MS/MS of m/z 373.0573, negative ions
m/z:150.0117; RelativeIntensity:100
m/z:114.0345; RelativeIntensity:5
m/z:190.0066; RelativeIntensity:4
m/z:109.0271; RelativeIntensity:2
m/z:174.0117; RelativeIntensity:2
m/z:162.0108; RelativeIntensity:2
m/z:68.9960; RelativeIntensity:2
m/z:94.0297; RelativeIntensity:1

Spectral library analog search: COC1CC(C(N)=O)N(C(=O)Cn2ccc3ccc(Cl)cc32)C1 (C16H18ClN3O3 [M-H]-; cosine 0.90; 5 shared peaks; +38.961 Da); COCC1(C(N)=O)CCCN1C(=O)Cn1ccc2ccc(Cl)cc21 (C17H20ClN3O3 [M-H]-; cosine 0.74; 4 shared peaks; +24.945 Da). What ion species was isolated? [M-H]-. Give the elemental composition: C16H14ClF3N2O3. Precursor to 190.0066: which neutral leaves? C6H8F3NO2. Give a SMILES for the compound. O=C(Cn1ccc2ccc(Cl)cc21)N1CCC(C(=O)O)(C(F)(F)F)C1. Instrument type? Bruker timsTOF Pro 2. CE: 60 eV. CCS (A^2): 181.9.
